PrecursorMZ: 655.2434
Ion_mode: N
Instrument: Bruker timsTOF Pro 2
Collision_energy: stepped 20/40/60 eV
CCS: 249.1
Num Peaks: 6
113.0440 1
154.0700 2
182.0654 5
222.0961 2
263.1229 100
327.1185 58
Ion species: [2M-H]-. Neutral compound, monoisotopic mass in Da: 328.1257. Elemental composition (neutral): C15H21FN2O3S. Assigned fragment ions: 327.1185 C15H20FN2O3S-. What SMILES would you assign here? Cc1nc(CC(C)C)c(C(=O)N2CCC(CF)(C(=O)O)C2)s1. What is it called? 3-(fluoromethyl)-1-[2-methyl-4-(2-methylpropyl)-1,3-thiazole-5-carbonyl]pyrrolidine-3-carboxylic acid.
